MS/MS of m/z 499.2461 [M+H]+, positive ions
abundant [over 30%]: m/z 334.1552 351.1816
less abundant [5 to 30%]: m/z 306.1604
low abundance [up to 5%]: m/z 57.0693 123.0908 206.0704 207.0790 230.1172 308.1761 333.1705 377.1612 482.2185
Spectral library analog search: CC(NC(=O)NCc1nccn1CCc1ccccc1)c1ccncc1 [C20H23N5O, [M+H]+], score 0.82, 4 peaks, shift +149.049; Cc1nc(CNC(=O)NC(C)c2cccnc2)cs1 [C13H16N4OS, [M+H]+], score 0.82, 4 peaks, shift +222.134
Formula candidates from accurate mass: C33H35FOS (-0.9 ppm), C16H37ClF2N6O7 (+1.6 ppm), C28H30N6O3 (+1.8 ppm), C20H34F4N6O2S (-2.4 ppm), C18H37F3N2O10 (-2.4 ppm); 115 CHNOPSFCl formulas within 5 ppm
Candidate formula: C28H30N6O3
Precursor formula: C28H31N6O3+
Compound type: Organoheterocyclic compounds > Benzodiazepines > 1,4-benzodiazepines
Which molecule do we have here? Sograzepide
Elucidated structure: CNc1cccc(NC(=O)NC2N=C(c3ccccn3)c3ccccc3N(CC(=O)C(C)(C)C)C2=O)c1
Instrument: Orbitrap ID-X
Energy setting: 20% (normalized)
